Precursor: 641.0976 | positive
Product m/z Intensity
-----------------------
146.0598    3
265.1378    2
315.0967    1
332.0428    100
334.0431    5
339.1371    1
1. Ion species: [2M+Na]+
2. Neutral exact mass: 309.0532
3. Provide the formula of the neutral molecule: C11H11N5O4S
4. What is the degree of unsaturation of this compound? 9
5. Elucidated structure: O=[N+]([O-])c1ccc(S(=O)(=O)N2CCCn3ncnc32)cc1
6. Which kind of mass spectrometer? Bruker timsTOF Pro 2
7. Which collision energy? 40 eV
8. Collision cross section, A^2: 241.8
